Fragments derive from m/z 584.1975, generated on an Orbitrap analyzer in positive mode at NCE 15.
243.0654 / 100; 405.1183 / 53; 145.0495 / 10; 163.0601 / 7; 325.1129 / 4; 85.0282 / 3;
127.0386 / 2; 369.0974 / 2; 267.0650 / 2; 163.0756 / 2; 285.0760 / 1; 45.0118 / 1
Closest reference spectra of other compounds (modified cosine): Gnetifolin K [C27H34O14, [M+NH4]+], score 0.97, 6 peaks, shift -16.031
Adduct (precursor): [M+NH4]+
Formulas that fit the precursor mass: C26H30O14 (+0.2 ppm), C18H33F2N4O10PS (+2.4 ppm), C22H35ClF4N2O4S2 (-4.6 ppm); 364 CHNOPSFCl formulas within 5 ppm
Suggest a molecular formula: C26H30O14
What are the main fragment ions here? 405.1183 C20H21O9+; 243.0654 C14H11O4+; 163.0601 C6H11O5+; 145.0495 C6H9O4+
Based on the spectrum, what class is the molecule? Phenylpropanoids and polyketides > 2-arylbenzofuran flavonoids
Which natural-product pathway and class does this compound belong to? Shikimates and Phenylpropanoids; Isoflavonoids; 2-arylbenzofurans
Record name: Mulberroside F
Any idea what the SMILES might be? OCC1OC(Oc2cc(O)cc(-c3cc4ccc(OC5OC(CO)C(O)C(O)C5O)cc4o3)c2)C(O)C(O)C1O
Genus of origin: Morus
